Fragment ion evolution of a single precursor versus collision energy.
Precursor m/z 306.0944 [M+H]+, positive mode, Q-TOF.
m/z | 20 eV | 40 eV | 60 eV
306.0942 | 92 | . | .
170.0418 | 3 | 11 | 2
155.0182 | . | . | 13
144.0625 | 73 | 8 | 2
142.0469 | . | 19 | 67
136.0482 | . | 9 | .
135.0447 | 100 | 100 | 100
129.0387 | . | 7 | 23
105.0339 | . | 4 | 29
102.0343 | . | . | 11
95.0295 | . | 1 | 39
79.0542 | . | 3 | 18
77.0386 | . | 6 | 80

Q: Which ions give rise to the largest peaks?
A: 170.0418 C8H6F2NO+; 155.0182 C7H3F2NO+; 144.0625 C7H8F2N+; 142.0469 C7H6F2N+; 129.0387 C6H5F2N+; 105.0339 C7H5O+; 102.0343 C7H4N+; 95.0295 C6H4F+
Q: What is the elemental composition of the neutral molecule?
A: C16H13F2NO3
Q: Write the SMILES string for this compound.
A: CN(C(=O)Cc1ccc2c(c1)OCO2)c1c(F)cccc1F
